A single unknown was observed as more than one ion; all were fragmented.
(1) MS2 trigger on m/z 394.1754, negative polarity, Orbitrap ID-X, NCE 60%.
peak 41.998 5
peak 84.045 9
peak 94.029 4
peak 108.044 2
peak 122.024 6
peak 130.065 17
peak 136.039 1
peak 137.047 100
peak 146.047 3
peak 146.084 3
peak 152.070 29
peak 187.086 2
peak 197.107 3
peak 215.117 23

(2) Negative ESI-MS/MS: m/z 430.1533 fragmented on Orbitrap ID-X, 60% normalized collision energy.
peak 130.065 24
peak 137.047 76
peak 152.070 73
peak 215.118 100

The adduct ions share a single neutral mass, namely 395.1827 from 394.1754 as [M-H]-, 395.1839 from 430.1533 as [M+Cl]-.
Molecular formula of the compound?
C22H25N3O4
Formula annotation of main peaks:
from the [M-H]- precursor, 215.117 C13H15N2O-, 152.070 C8H10NO2-, 137.047 C7H7NO2-, 130.065 C9H8N-, 84.045 C4H6NO-
Compound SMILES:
O=C(Nc1cc(OC)cc(OC)c1)Nc1ccc2c(c1)CCCN2C(=O)C1CC1
